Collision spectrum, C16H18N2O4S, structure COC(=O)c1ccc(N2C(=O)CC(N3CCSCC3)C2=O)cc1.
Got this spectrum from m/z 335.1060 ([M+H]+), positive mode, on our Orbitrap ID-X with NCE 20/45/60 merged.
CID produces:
56.0494/4 [C3H6N+]|61.0105/5 [C2H5S+]|72.0442/7 [C3H6NO+]|74.0057/6 [C2H4NS+]|87.0261/6 [C4H7S+]|96.0442/5 [C5H6NO+]|102.0370/12 [C4H8NS+]|114.0370/6 [C5H8NS+]|130.0683/20 [C6H12NS+]|142.0320/8 [C6H8NOS+]|156.0474/11 [C7H10NOS+]|160.0756/4 [C10H10NO+]|162.0548/6 [C9H8NO2+]|190.0497/7 [C10H8NO3+]|232.0603/6 [C12H10NO4+]|233.0919/9 [C12H13N2O3+]|261.0868/11 [C13H13N2O4+]|307.0745/5 [C14H15N2O4S+]|307.1112/27 [C15H19N2O3S+]|335.1059/100 [C16H19N2O4S+]
